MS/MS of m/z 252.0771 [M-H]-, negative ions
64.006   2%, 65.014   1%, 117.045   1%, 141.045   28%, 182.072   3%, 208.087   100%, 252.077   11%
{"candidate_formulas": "C11H15ClF3N (-0.5 ppm), C9H11F4N3O (+2.2 ppm), C14H11N3O2 (-3.0 ppm), C7H8FN9O (+3.1 ppm), C7H16FN5S2 (+5.0 ppm); 7 CHNOPSFCl formulas within 5 ppm", "formula": "C14H11N3O2", "neutral_losses": "CO2 (carbon dioxide) to 208.087", "rdbe": "11", "smiles": "Cc1nn(-c2ccccc2)c2ncc(C(=O)O)cc12", "instrument": "Orbitrap ID-X", "collision_energy": "NCE 20/30/60 merged"}
